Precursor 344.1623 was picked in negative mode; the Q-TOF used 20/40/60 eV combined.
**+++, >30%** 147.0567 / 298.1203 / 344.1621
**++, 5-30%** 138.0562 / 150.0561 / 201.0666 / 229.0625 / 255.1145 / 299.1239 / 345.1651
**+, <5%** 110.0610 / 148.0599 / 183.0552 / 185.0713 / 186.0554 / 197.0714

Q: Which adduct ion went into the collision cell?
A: [M-H]-
Q: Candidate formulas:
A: C11H29ClN5O3P (-0.2 ppm), C18H23N3O4 (+2.1 ppm), C23H23NO2 (-9.6 ppm); 48 CHNOPSFCl formulas within 10 ppm
Q: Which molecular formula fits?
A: C18H23N3O4
Q: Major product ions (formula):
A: 298.1203 C16H16N3O3-; 255.1145 C15H15N2O2-; 229.0625 C12H9N2O3-; 201.0666 C11H9N2O2-; 150.0561 C8H8NO2-; 147.0567 C8H7N2O-; 138.0562 C7H8NO2-
Q: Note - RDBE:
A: 9
Q: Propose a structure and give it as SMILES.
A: CCOC(=O)Nc1cccc(NC(=O)C2CC(=O)N(C3CC3)C2)c1C
